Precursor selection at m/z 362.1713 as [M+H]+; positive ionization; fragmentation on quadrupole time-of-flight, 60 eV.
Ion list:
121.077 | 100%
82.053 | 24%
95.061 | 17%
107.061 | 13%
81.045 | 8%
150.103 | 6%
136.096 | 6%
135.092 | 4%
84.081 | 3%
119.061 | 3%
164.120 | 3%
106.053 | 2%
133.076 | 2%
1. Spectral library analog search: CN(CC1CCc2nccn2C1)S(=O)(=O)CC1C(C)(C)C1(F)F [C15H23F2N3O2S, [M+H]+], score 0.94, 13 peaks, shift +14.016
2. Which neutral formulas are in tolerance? C16H25F2N3O2S (+1.3 ppm), C14H27F3NO4P (+2.9 ppm), C12H25F2N3O7 (-5.6 ppm), C13H27Cl2F2N5 (+7.9 ppm); 66 CHNOPSFCl formulas within 10 ppm
3. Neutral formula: C16H25F2N3O2S
4. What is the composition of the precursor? C16H26F2N3O2S+
5. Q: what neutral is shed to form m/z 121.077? C9H17F2NO2S
6. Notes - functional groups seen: sulfonamide, imidazole
7. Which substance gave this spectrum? 1-(2,2-difluorocyclohexyl)-N-({5H,6H,7H,8H-imidazo[1,2-a]pyridin-6-yl}methyl)-N-methylmethanesulfonamide
8. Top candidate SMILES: CN(CC1CCc2nccn2C1)S(=O)(=O)CC1CCCCC1(F)F
